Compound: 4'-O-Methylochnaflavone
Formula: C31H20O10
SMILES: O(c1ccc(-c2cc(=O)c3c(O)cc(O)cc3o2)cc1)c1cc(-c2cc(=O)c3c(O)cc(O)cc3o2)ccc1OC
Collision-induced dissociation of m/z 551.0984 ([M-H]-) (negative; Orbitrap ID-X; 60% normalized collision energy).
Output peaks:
MZ	65.003	107.013	151.003	211.040	227.034	239.034	252.042	255.029	268.037	269.044	283.024	284.032	285.039	385.070	467.076	468.083	479.076	519.070	535.065	536.073
height	0.042	0.084	0.200	0.047	0.061	0.067	0.121	1.000	0.085	0.114	0.340	0.068	0.051	0.084	0.152	0.143	0.039	0.083	0.396	0.161
assignment	-	-	C7H3O4-	-	-	C14H7O4-	C15H8O4-	C14H7O5-	C15H8O5-	C15H9O5-	C15H7O6-	C15H8O6-	C15H9O6-	-	-	-	-	C30H15O9-	C30H15O10-	C30H16O10-
